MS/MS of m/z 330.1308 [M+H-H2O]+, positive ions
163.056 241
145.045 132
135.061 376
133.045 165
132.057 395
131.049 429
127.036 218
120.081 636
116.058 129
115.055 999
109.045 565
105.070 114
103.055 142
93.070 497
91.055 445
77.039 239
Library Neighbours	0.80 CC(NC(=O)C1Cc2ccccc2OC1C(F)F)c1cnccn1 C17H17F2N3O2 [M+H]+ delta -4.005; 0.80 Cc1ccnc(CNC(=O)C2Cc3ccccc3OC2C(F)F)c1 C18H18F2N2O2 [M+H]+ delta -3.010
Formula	C19H19F2NO3
Fragments	120.081 C8H10N+, 115.055 C9H7+, 109.045 C7H6F+, 93.070 C7H9+, 91.055 C7H7+
Groups	amide, alcohol, benzene ring
Smiles	O=C(NCc1ccccc1CO)C1Cc2ccccc2OC1C(F)F
Instrument	Bruker timsTOF Pro 2
Collision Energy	60 eV
Ccs	171.6
